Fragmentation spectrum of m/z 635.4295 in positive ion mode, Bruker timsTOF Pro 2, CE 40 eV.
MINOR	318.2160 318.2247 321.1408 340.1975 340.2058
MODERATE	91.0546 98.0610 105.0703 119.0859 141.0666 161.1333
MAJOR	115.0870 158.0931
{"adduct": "[2M+H]+", "formula": "C18H27N3O2", "fragments": "161.1333 C12H17+; 158.0931 C6H12N3O2+; 115.0870 C5H11N2O+", "smiles": "CCC(CC)C(NC(=O)NCC1CCC(=O)N1)c1ccccc1"}
